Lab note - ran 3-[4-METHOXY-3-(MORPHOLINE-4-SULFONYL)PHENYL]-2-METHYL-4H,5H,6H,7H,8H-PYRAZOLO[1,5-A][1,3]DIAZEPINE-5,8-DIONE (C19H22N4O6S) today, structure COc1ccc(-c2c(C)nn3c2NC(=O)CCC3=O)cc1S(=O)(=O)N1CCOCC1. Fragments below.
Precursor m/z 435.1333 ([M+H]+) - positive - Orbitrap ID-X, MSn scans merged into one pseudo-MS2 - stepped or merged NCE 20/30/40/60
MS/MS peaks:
**major (above 30% of base peak)** 256.1080, 284.1031, 435.1328
**moderate (5-30%)** 55.0178, 86.0597, 200.0817, 202.0974, 210.1025, 221.0948, 237.0897, 238.0975, 302.1136
